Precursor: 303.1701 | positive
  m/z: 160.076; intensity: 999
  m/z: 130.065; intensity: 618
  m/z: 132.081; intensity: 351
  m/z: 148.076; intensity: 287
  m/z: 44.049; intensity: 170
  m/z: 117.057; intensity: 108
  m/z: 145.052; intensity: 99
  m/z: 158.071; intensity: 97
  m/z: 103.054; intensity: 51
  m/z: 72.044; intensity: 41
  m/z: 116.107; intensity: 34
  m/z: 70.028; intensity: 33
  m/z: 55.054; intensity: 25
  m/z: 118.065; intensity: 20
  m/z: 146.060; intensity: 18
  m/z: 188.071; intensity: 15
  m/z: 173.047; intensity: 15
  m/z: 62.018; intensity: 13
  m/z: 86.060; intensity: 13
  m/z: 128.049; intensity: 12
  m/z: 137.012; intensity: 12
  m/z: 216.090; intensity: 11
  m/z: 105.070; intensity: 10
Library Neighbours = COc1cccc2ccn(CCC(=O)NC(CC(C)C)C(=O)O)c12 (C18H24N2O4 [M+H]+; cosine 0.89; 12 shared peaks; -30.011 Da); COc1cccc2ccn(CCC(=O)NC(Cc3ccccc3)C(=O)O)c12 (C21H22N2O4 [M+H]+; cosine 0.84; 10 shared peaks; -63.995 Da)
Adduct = [M+H]+
Candidate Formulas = C17H22N2O3 (-0.7 ppm), C8H24FN6O3P (-1.1 ppm), C14H26ClF3O (+1.3 ppm), C12H22F4N2O2 (+3.6 ppm), C10H19FN8O2 (+4.4 ppm); 13 CHNOPSFCl formulas within 5 ppm
Formula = C17H22N2O3
Precursor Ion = C17H23N2O3+
Smiles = COc1cccc2[nH]cc(CC(=O)N3CCOCC3(C)C)c12
Instrument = Orbitrap ID-X
Collision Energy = NCE 60
